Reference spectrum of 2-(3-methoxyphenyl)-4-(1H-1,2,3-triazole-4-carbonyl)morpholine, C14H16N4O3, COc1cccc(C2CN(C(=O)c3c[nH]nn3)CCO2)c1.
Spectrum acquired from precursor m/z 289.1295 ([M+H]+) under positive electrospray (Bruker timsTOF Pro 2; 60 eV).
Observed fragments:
91.055, 42 C7H7+ / 96.020, 100 C3H2N3O+ / 102.047, 31 C8H6+ / 115.055, 62 C9H7+ / 117.058, 26 C8H7N+ /
118.065, 28 C8H8N+ / 130.066, 57 C9H8N+ / 131.073, 29 C9H9N+
CCS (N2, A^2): 243.8
